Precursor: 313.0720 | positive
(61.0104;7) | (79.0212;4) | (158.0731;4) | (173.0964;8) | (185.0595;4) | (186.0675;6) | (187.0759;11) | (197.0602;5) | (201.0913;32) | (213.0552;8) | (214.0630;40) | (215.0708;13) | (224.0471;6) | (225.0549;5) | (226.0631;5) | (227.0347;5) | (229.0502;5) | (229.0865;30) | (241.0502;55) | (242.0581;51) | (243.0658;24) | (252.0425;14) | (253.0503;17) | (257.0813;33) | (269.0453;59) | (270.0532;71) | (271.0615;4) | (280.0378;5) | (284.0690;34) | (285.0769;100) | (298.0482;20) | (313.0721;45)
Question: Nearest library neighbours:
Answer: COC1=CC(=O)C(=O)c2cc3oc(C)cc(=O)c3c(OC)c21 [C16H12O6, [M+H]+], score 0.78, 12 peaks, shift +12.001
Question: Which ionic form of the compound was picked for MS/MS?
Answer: [M+H]+
Question: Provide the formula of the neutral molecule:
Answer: C17H12O6
Question: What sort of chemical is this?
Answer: Phenylpropanoids and polyketides > Coumarins and derivatives > Furanocoumarins
Question: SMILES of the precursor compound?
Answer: COc1cc2c(c3oc(=O)c4c(c13)CCC4=O)C1C=COC1O2
Question: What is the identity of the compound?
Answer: AFLATOXIN B1
Question: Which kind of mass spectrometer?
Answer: Orbitrap ID-X
Question: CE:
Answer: NCE 45%
